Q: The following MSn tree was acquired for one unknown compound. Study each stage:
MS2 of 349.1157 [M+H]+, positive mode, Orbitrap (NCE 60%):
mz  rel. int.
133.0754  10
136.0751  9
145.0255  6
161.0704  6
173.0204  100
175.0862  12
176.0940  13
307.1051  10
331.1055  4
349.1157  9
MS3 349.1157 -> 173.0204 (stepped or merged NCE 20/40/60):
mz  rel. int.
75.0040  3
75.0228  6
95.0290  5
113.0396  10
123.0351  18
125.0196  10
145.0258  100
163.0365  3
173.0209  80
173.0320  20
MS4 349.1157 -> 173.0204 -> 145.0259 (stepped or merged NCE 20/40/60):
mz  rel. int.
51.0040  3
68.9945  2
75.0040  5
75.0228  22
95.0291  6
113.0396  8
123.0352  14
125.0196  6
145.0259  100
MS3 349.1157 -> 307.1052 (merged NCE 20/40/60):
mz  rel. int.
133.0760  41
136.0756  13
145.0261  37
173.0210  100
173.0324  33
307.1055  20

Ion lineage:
C18H16F3N2O2+ -(C10H12N2O)-> C8H4F3O+ -(CO)-> C7H4F3+
C18H16F3N2O2+ -(C2H2O)-> C16H14F3N2O+
formula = C18H15F3N2O2
smiles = CN1C(=O)CCc2cc(NC(=O)c3ccc(C(F)(F)F)cc3)ccc21
